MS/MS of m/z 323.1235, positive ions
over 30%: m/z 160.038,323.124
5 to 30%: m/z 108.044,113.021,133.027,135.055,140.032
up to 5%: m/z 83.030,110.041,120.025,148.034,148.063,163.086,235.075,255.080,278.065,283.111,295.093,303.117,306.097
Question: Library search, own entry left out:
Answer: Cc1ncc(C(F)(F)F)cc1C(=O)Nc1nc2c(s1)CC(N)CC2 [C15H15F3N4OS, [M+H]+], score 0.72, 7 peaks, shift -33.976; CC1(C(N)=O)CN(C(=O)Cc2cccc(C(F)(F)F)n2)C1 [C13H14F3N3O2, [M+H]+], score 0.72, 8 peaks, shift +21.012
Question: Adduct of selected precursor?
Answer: [M+H]+
Question: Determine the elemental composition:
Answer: C14H13F3N6
Question: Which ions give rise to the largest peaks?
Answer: 283.111 C14H12FN6+; 160.038 C7H5F3N+; 140.032 C7H4F2N+; 135.055 C5H5N5+; 113.021 C6H3F2+
Question: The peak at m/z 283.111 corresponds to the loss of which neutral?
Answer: F2H2
Question: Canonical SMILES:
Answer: CCn1cnc2c(NCc3cnccc3C(F)(F)F)ncnc21
Question: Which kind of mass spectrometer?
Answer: Bruker timsTOF Pro 2
Question: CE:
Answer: 20/40/60 eV combined
Question: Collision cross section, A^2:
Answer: 168.8
